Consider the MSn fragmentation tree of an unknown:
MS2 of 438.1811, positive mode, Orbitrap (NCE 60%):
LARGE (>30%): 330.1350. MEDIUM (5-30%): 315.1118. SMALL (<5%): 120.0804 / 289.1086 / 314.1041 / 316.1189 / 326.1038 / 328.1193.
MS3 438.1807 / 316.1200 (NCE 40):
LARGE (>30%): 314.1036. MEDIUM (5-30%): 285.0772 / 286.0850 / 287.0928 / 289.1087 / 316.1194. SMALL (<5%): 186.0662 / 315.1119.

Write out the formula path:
C22H25ClN7O+, minus C4H11ClN2 gives C18H14N5O+
Adduct: [M+H]+
Formula: C22H24ClN7O
Smiles: C1CN(c2ccc(Nc3ncc(Cl)c(Nc4ccccc4C(=O)NC)n3)cc2)CCN1
